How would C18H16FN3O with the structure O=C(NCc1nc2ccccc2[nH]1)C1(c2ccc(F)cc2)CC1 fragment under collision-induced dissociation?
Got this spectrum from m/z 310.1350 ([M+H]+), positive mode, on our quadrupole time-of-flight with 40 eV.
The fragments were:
# Dominant (> 30 %)
135.0609 [C9H8F+]
# Intermediate (5–30 %)
115.0545 [C9H7+], 131.0609 [C8H7N2+], 133.0453 [C9H6F+], 109.0451 [C7H6F+]
